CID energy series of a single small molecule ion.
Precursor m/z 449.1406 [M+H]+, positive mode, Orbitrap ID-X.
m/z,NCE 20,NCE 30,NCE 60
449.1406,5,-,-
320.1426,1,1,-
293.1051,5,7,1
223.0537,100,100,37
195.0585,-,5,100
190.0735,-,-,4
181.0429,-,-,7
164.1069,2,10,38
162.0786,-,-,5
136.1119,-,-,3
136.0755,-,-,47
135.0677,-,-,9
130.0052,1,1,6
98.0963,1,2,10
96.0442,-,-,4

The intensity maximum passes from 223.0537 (C10H11N2O2S+) at low energy to 195.0585 (C9H11N2OS+) at high energy.
So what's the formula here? C21H25ClN4O3S
Enter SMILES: Cc1nc2n(c(=O)c1C)C(CC(=O)N1CCC(COc3ccncc3Cl)CC1)CS2
